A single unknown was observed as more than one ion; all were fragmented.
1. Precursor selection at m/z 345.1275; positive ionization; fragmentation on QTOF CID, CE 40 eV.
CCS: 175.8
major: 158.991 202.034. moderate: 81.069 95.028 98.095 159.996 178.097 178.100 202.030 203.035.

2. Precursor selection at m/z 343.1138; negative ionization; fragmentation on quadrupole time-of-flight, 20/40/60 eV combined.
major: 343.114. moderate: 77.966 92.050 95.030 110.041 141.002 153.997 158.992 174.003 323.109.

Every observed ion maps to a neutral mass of 344.1202 from 345.1275 as [M+H]+, 344.1211 from 343.1138 as [M-H]-.
Formula	C15H21FN2O4S
Fragments	from the [M+H]+ precursor, 202.034 C8H9FNO2S+, 158.991 C6H4FO2S+, 98.095 C6H12N+, 95.028 C6H4F+, 81.069 C6H9+
Smiles	CC(NS(=O)(=O)c1ccccc1F)C(=O)NCCC1(CO)CC1
